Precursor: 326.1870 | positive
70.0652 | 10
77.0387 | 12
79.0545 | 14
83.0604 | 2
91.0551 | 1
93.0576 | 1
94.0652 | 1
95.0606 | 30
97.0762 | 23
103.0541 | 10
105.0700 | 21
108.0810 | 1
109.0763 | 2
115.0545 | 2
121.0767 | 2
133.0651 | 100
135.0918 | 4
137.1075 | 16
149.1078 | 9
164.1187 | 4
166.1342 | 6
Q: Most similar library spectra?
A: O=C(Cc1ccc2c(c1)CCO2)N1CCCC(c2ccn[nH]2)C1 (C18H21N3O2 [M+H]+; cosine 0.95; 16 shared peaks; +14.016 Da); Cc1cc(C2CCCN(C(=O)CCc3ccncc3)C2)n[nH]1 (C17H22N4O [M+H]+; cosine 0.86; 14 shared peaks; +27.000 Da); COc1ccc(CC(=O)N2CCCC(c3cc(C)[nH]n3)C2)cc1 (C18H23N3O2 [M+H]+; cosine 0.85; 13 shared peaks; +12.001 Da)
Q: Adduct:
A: [M+H]+
Q: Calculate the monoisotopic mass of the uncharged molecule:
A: 325.1790
Q: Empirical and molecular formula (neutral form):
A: C19H23N3O2
Q: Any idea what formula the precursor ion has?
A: C19H24N3O2+
Q: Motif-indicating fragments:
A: 77.0387 = phenyl
Q: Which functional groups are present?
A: amide; benzene ring; piperidine; pyrazole
Q: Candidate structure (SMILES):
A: Cc1cc(C2CCCN(C(=O)Cc3ccc4c(c3)CCO4)C2)n[nH]1
Q: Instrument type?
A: Bruker timsTOF Pro 2
Q: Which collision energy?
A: 60 eV
Q: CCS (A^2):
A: 173.4
